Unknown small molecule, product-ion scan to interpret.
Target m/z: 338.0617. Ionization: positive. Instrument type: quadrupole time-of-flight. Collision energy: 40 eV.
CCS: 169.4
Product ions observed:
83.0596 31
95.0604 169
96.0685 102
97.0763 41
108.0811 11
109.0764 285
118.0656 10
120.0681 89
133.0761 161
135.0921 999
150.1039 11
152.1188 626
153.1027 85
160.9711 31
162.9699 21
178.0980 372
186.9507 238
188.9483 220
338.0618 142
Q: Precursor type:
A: [M+H]+
Q: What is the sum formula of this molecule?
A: C13H16BrN5O
Q: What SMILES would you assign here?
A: Cc1cn2c(n1)CCC(NC(=O)c1[nH]nc(C)c1Br)C2
